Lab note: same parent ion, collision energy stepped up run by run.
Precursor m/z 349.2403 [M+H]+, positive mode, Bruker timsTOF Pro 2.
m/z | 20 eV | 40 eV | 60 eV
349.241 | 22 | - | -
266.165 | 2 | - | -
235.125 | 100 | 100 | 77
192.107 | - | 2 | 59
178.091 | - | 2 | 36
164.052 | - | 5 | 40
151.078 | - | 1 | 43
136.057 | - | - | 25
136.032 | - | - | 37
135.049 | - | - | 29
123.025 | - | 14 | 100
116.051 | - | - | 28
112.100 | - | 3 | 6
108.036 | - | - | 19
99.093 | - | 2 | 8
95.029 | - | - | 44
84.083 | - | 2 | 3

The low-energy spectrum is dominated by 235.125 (C13H16FN2O+), the high-energy spectrum by 123.025 (C7H4FO+).
- Annotated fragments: 235.125 C13H16FN2O+, 192.107 C11H13FN2+, 178.091 C10H11FN2+, 164.052 C9H7FNO+, 151.078 C9H10FN+, 136.057 C8H7FN+, 135.049 C8H6FN+, 123.025 C7H4FO+
- Give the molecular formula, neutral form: C19H29FN4O
- Which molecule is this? 4-(4-ethylpiperazin-1-yl)-3-fluoro-N-methyl-N-(piperidin-4-yl)benzamide
- Structure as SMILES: CCN1CCN(c2ccc(C(=O)N(C)C3CCNCC3)cc2F)CC1
